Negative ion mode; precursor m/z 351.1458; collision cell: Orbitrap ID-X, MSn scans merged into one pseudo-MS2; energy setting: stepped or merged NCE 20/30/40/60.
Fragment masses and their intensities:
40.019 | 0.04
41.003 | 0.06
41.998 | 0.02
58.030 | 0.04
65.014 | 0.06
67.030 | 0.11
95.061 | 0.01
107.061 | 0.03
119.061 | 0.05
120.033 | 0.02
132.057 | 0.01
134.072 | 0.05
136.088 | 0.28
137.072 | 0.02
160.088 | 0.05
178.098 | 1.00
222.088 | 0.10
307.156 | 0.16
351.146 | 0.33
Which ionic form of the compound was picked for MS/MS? [M-H]-. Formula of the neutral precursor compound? C19H20N4O3. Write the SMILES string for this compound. CC1Cn2nc(C(=O)O)cc2CN1C(=O)CCc1c[nH]c2ccccc12.
